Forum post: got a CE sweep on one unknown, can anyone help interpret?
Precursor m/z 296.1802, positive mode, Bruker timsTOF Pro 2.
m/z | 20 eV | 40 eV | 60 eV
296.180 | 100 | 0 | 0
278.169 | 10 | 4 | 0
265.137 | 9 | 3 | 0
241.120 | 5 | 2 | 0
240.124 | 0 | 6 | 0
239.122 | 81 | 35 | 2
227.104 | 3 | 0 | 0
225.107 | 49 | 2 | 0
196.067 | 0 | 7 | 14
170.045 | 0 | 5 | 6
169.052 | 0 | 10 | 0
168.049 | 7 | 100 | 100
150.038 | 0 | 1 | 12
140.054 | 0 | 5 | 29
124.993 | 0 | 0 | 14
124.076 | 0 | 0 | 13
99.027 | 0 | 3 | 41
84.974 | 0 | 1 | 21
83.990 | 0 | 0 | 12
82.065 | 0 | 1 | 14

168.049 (C8H10NOS+) becomes the base peak at high energy, while 296.180 (C15H26N3OS+) holds that role at low energy.
{"adduct": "[M+H]+", "formula": "C15H25N3OS", "smiles": "CC(C)Cc1nc(C(=O)N2CC(C)N(C)C(C)C2)cs1", "name": "(2R,6S)-1,2,6-trimethyl-4-[2-(2-methylpropyl)-1,3-thiazole-4-carbonyl]piperazine"}
